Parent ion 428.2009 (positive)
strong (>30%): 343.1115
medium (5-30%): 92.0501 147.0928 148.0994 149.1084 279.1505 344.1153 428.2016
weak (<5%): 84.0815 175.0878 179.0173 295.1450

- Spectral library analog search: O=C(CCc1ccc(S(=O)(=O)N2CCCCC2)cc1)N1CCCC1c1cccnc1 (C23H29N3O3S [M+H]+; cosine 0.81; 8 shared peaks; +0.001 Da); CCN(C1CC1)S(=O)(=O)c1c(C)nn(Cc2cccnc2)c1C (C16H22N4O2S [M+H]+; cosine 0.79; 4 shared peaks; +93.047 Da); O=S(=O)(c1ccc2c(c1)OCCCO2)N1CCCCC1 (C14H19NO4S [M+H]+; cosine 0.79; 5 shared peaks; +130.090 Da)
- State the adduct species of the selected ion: [M+H]+
- Possible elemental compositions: C31H25NO (0.0 ppm), C23H29N3O3S (+1.5 ppm), C19H28F2N5O2P (-2.9 ppm), C21H26FN7S (-4.3 ppm), C16H32ClFN5O3P (+4.9 ppm); 118 CHNOPSFCl formulas within 10 ppm
- What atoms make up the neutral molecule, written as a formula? C23H29N3O3S
- Formula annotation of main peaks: 343.1115 C18H19N2O3S+; 149.1084 C9H13N2+; 147.0928 C9H11N2+
- List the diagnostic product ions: 84.0815 = tetrahydropyridinium (piperidine type)
- Can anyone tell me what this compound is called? N-cyclopropyl-3-[4-(piperidine-1-sulfonyl)phenyl]-N-[(pyridin-3-yl)methyl]propanamide
- Best-matching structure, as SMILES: O=C(CCc1ccc(S(=O)(=O)N2CCCCC2)cc1)N(Cc1cccnc1)C1CC1
- Instrument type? Bruker timsTOF Pro 2
- Collision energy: 40 eV
- CCS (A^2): 197.0
